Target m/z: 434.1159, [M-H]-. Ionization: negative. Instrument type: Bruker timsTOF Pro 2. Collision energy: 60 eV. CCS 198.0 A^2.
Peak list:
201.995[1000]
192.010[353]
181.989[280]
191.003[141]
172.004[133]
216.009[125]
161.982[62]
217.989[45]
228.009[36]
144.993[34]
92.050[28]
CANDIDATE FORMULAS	C11H25Cl2FN9O2P (+0.4 ppm), C21H20F3N3O2S (+0.8 ppm), C15H18F4N7O2P (+8.3 ppm), C15H23Cl2N7O4 (+9.9 ppm); 227 CHNOPSFCl formulas within 10 ppm
FORMULA	C21H20F3N3O2S
SMILES	O=C1Nc2cc(C(F)(F)F)ccc2SC1CC(=O)N1CCN(c2ccccc2)CC1
NAME	2-[2-oxo-2-(4-phenylpiperazin-1-yl)ethyl]-6-(trifluoromethyl)-3,4-dihydro-2H-1,4-benzothiazin-3-one
